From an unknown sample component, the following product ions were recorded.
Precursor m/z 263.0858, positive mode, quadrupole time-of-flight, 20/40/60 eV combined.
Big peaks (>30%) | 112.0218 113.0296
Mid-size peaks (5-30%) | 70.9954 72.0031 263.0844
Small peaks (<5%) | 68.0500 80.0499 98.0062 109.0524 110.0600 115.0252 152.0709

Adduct [M+H]+ -> M = 263.0858 - 1.0073 = 262.0785 Da
32 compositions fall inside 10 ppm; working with C13H14N2O2S (+3.5 ppm; RDBE 8).
Interpreting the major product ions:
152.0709 C8H10NO2+, loss of C5H5NS
113.0296 C5H7NS+, loss of C8H8NO2
112.0218 C5H6NS+, loss of C8H9NO2
98.0062 C4H4NS+, loss of C9H11NO2
Fragment-to-structure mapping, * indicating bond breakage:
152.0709 *Oc1ccc(NC(C)=O)cc1
113.0296 *Cc1cnc(C)s1
112.0218 *Cc1cnc(C)s1
98.0062 *c1cnc(C)s1
Record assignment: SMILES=CC(=O)Nc1ccc(OCc2cnc(C)s2)cc1; formula=C13H14N2O2S
